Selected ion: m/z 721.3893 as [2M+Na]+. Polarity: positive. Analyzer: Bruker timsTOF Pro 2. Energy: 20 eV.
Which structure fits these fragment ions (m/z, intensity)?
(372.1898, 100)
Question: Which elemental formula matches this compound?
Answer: C18H27N3O4
Question: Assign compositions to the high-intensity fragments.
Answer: 372.1898 C18H27N3NaO4+
